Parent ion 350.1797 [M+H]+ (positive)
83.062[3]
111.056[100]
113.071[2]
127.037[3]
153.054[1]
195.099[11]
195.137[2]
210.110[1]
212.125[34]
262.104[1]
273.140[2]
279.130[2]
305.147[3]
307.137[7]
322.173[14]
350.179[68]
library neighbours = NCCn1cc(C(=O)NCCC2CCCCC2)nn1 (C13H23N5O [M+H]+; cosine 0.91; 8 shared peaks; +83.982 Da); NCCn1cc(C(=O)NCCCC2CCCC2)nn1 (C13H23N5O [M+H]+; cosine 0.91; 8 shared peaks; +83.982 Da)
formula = C17H21F2N5O
fragments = 307.137 C15H17F2N4O+; 212.125 C12H16F2N+; 195.099 C12H13F2+
rdbe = 9
smiles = CC1(Cc2ccc(F)c(F)c2)CCCN1C(=O)c1cn(CCN)nn1
instrument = Bruker timsTOF Pro 2
collision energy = 20 eV
